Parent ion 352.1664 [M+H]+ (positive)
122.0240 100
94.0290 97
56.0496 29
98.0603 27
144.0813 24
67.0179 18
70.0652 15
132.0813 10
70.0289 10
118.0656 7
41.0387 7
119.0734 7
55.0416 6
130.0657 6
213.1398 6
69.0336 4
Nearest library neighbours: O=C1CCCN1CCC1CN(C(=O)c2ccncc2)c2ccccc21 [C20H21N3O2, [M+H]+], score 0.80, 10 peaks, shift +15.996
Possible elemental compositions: C17H22FN3O4 (-0.9 ppm), C20H21N3O3 (+2.4 ppm), C10H19F6N7 (-4.2 ppm), C12H26ClN7OS (-4.8 ppm); 29 CHNOPSFCl formulas within 5 ppm
From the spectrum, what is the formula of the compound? C20H21N3O3
Label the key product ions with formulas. 144.0813 C10H10N+, 132.0813 C9H10N+, 122.0240 C6H4NO2+, 98.0603 C5H8NO+, 94.0290 C5H4NO+, 70.0652 C4H8N+, 67.0179 C4H3O+, 56.0496 C3H6N+
Do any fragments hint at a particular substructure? 70.0652 = pyrrolinium (proline/pyrrolidine immonium)
Does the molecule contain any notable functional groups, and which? amide; lactam; benzene ring; pyridine
SMILES: O=C1CCCN1CCC1CN(C(=O)c2cc[nH]c(=O)c2)c2ccccc21
Which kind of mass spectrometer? Orbitrap ID-X
Collision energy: NCE 60%
